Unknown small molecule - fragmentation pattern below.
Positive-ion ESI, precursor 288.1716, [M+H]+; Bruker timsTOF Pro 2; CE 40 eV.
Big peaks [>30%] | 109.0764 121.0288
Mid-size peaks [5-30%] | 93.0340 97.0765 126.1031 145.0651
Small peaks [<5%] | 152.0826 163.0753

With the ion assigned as [M+H]+, the free molecule has mass 288.1716 - 1.0073 = 287.1643.
Accurate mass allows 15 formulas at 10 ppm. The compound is C16H21N3O2 (+3.3 ppm, 8 rings plus double bonds).
The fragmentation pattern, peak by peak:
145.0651 C10H9O+, loss of C6H13N3O
126.1031 C6H12N3+, loss of C10H10O2
121.0288 C7H5O2+, loss of C9H17N3
109.0764 C6H9N2+, loss of C10H13NO2
93.0340 C6H5O+, loss of C10H17N3O
Which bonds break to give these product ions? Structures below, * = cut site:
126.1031 *NCCc1nccn1C
121.0288 *Oc1ccccc1C(*)=O
109.0764 *CCc1nccn1C
93.0340 *Oc1ccccc1*
The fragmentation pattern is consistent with CC(C)Oc1ccccc1C(=O)NCCc1nccn1C, formula C16H21N3O2.
